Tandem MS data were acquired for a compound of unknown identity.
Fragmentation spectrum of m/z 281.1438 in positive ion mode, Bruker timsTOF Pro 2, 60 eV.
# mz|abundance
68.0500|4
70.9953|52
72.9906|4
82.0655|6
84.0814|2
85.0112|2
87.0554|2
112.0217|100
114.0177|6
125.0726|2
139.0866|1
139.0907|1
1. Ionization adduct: [M+H]+
2. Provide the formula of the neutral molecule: C13H20N4OS
3. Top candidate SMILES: Cc1ncc(CN2CCC(N3CCNC3=O)CC2)s1
